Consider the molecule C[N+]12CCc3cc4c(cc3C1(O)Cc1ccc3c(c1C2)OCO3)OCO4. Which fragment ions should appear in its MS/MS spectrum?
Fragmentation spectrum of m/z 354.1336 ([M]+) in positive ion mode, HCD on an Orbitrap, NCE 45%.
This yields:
strong (>30%): 149.0596 [C9H9O2+] 188.0706 [C11H10NO2+] 189.0783 [C11H11NO2+] 354.1331 [C20H20NO5+]
medium (5-30%): 135.0440 [C8H7O2+] 165.0545 [C9H9O3+] 175.0390 [C10H7O3+] 195.0804 206.0811 [C11H12NO3+] 235.0754 247.0754 265.0859 [C17H13O3+] 267.0650 [C16H11O4+] 275.0704 [C18H11O3+] 293.0810 [C18H13O4+] 336.1228 [C20H18NO4+]
